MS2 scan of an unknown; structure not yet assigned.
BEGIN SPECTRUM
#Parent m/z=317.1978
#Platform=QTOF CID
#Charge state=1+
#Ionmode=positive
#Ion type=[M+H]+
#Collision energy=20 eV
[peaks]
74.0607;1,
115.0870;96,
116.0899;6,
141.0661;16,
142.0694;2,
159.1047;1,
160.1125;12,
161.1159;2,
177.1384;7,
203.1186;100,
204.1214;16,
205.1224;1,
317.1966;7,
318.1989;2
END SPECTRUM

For [M+H]+ the neutral molecule weighs 317.1978 - 1.0073 = 316.1905.
Candidates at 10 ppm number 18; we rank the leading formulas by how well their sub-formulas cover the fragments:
C17H24N4O2 +1.9 ppm, 90%
C8H26FN8O2P +1.5 ppm, 84%
C10H21FN10O +6.8 ppm, 83%
C14H25FN4O3 -1.7 ppm, 47%
C14H28N4O2S -8.8 ppm, 47%
With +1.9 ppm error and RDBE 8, C17H24N4O2 fits the fragments better than the alternatives.
Which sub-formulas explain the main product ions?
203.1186 C12H15N2O+, loss of C5H10N2O
177.1384 C11H17N2+, loss of C6H8N2O2
160.1125 C11H14N+, loss of C6H11N3O2
141.0661 C6H9N2O2+, loss of C11H16N2
115.0870 C5H11N2O+, loss of C12H14N2O
Pretty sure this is C1CC(CNC(=O)N2CC(NC(C)=O)C2)c2ccccc2N1C - formula checks out as C17H24N4O2.
